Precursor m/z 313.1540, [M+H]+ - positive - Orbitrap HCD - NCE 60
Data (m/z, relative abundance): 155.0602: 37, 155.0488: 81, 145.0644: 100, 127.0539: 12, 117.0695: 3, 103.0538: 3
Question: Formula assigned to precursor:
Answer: C18H21N2O3+
Question: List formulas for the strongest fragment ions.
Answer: 155.0488 C11H7O+, 127.0539 C10H7+
Question: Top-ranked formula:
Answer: C18H20N2O3
Question: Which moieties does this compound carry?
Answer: carboxylic acid; amide; tertiary amine; benzene ring; piperazine
Question: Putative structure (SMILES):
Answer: c1cccc2cccc(C(=O)N3CCN(CCC(=O)O)CC3)c12
